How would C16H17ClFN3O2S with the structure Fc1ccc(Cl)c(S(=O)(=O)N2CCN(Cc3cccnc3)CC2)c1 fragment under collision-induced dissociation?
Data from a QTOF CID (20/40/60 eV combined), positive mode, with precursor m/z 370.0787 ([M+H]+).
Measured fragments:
65.0394=27 83.0614=26 [C4H7N2+] 92.0503=344 94.0658=1000 121.0767=41 135.0922=166 [C8H11N2+] 177.1270=36 370.0798=360 [C16H18ClFN3O2S+]
Collision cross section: 180.7
